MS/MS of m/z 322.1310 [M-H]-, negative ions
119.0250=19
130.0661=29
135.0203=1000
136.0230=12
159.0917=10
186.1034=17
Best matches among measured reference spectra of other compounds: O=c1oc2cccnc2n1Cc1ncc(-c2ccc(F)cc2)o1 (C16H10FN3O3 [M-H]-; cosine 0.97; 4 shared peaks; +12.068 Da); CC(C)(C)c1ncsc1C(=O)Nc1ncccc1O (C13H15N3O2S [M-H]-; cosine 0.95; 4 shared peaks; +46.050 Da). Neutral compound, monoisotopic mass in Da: 323.1382. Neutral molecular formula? C17H17N5O2. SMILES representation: c1(C)cc(C)ccc1-n1nc(C)c(C(=O)Nc2ncccc2O)n1. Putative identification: 2-(2,4-dimethylphenyl)-N-(3-hydroxypyridin-2-yl)-5-methyl-2H-1,2,3-triazole-4-carboxamide. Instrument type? Bruker timsTOF Pro 2. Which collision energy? 40 eV. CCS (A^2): 184.8.
